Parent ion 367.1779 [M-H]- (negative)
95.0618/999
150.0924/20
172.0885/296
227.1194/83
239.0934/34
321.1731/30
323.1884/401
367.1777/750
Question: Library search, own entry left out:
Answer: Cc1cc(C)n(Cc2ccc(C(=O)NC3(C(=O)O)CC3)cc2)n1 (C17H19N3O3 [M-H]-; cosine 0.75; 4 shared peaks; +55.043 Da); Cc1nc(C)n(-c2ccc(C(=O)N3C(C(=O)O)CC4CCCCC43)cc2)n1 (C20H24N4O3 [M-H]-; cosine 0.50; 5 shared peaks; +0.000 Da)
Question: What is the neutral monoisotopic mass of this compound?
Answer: 368.1848
Question: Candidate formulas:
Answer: C20H24N4O3 (+0.9 ppm), C17H25FN4O4 (-2.2 ppm), C10H22F6N8 (-5.4 ppm), C15H30F2N4S2 (-7.7 ppm), C17H25F5N2O (-9.6 ppm); 58 CHNOPSFCl formulas within 10 ppm
Question: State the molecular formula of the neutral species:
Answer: C20H24N4O3
Question: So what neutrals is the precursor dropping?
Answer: CO2 (carbon dioxide) to 323.1884
Question: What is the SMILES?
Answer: Cc1cc(C)n(-c2ccc(C(=O)N3C(C(=O)O)CC4CCCCC43)cn2)n1
Question: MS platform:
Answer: Bruker timsTOF Pro 2
Question: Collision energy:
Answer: 20/40/60 eV combined
Question: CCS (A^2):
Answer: 198.6
